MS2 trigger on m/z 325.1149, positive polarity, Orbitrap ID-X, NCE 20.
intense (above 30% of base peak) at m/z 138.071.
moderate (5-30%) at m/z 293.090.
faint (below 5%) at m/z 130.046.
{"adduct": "[M+H]+", "formula": "C16H15F3N2O2", "fragments": "293.090 C15H12F3N2O+, 138.071 C8H9FN+", "smiles": "COC(CNC(=O)Nc1c(F)cccc1F)c1cccc(F)c1"}
